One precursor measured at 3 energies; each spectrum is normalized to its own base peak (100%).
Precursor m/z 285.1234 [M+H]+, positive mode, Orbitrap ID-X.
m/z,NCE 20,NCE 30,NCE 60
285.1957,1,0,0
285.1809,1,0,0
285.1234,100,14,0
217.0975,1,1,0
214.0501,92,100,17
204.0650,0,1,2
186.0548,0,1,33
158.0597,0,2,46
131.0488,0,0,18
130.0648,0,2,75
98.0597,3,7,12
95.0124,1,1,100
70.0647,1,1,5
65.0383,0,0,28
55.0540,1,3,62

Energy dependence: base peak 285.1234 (C16H17N2O3+) at low CE -> 95.0124 (C5H3O2+) at high CE.
Fragment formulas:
214.0501 C12H8NO3+; 186.0548 C11H8NO2+; 158.0597 C10H8NO+; 131.0488 C9H7O+; 130.0648 C9H8N+; 98.0597 C5H8NO+; 95.0124 C5H3O2+; 55.0540 C4H7+
Deduce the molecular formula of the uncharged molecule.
C16H16N2O3
Putative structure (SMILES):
C1CCN(C(=O)c2cccc(NC(=O)c3ccco3)c2)C1
